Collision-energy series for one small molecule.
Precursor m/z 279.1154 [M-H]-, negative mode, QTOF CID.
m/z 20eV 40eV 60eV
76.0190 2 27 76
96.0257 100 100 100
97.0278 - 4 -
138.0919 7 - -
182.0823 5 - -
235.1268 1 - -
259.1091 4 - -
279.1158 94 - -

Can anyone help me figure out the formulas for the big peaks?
96.0257 C5H3FN-, 76.0190 C5H2N-
Best-fit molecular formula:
C14H17FN2O3
Compound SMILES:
O=C(c1ccncc1F)N1CCCC(CC(=O)O)CC1
